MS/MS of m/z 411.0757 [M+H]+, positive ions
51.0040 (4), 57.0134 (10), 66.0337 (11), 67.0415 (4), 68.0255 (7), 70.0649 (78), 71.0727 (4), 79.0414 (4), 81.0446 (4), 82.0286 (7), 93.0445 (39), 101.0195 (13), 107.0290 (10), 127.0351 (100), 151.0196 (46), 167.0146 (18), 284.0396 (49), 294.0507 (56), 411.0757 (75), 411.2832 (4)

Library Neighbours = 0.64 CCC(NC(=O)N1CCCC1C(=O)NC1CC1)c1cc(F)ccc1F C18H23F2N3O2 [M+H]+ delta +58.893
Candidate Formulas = C17H16F2N4O2S2 (+0.4 ppm), C11H16ClFN8O4S (-0.9 ppm), C15H20Cl2F4O4 (+2.3 ppm), C13H17Cl2FN6O4 (+2.9 ppm); 124 CHNOPSFCl formulas within 5 ppm
Formula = C17H16F2N4O2S2
Groups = sulfonamide; thioether; benzene ring; pyridine; pyrrolidine; aryl fluoride
Smiles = O=S(=O)(c1cccn2c(SCc3cc(F)cc(F)c3)nnc12)N1CCCC1
Name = 1-[(3-{[(3,5-DIFLUOROPHENYL)METHYL]SULFANYL}-[1,2,4]TRIAZOLO[4,3-A]PYRIDIN-8-YL)SULFONYL]PYRROLIDINE
Instrument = Orbitrap ID-X, MSn scans merged into one pseudo-MS2
Collision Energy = NCE 20/40/45/60 merged
